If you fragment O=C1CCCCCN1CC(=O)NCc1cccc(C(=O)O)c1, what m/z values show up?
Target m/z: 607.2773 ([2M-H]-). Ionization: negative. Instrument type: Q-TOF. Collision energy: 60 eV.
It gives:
+++, over 30% at m/z 163.088 / 259.146 / 303.134.
++, 5 to 30% at m/z 104.049 / 112.076 / 126.094 / 132.044 / 259.137.
CCS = 248.0
